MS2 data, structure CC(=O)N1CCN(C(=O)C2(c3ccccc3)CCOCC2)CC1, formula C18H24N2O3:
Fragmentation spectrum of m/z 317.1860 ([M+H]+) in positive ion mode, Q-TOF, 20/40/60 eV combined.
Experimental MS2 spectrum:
S over 30%: 91.055 [C7H7+], 129.103 [C6H13N2O+], 131.086 [C10H11+], 161.097 [C11H13O+]. M 5 to 30%: 103.055 [C8H7+], 105.070 [C8H9+], 117.070 [C9H9+], 143.086 [C11H11+].
Ion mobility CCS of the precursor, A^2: 171.4
